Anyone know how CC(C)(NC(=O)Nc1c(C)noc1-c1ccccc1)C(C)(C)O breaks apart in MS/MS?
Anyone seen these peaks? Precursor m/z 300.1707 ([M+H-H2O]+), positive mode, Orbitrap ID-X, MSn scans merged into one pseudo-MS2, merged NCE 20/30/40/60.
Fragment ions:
S (over 30%): [134.060 100.112 300.171 95.049 105.033 106.065 55.054 83.085]
